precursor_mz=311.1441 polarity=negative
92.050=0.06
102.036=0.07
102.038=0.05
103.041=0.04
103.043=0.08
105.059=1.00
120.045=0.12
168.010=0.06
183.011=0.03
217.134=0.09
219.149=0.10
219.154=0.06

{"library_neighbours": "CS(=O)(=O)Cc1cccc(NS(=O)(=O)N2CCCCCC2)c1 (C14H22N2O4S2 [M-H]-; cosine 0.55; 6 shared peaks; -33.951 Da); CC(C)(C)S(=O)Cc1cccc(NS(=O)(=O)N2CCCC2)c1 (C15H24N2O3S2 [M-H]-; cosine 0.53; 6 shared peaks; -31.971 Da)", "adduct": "[M-H]-", "formula": "C15H24N2O3S", "fragments": "219.149 C13H19N2O-; 217.134 C13H17N2O-; 105.059 C7H7N-; 103.043 C7H5N-; 102.036 C7H4N-; 92.050 C6H6N-", "name": "N-{3-[(2,6-dimethylmorpholin-4-yl)methyl]phenyl}ethane-1-sulfonamide", "smiles": "N(c1cccc(CN2CC(C)OC(C)C2)c1)S(=O)(=O)CC", "instrument": "Bruker timsTOF Pro 2", "collision_energy": "60 eV", "ccs": "181.5"}
